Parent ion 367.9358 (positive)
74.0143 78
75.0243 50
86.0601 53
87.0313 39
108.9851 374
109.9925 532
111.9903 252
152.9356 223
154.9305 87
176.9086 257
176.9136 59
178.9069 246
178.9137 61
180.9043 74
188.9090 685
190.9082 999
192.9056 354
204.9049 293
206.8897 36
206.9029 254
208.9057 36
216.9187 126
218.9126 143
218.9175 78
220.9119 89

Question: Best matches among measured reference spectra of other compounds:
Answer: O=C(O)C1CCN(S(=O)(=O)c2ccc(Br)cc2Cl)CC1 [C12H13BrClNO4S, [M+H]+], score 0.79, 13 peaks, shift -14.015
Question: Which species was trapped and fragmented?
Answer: [M+H]+
Question: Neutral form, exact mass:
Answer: 366.9281
Question: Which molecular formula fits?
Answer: C11H11BrClNO4S
Question: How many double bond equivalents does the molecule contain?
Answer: 6
Question: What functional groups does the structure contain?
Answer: carboxylic acid, sulfonamide, benzene ring, pyrrolidine, aryl chloride, aryl bromide
Question: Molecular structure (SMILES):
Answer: c1cc(S(=O)(=O)N2CCC(C(=O)O)C2)c(Cl)cc1Br
Question: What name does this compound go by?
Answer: 1-(4-bromo-2-chlorobenzenesulfonyl)pyrrolidine-3-carboxylic acid
Question: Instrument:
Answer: Bruker timsTOF Pro 2
Question: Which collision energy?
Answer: 60 eV
Question: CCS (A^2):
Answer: 163.3
